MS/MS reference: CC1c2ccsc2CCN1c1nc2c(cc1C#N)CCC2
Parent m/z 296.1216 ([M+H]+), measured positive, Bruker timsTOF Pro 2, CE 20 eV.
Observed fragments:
Product m/z	height
111.0271	163
125.0425	56
137.0427	359
160.0877	153
172.0878	1000
186.1035	42
296.1229	515
